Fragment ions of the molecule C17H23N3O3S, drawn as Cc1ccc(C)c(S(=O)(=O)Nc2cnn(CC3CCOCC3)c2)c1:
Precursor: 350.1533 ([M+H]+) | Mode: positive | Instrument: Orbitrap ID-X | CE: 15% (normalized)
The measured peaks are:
97.0647 : 22 (C6H9O+), 99.0803 : 163 (C6H11O+), 180.1131 : 68 (C9H14N3O+), 350.1526 : 1000 (C17H24N3O3S+)
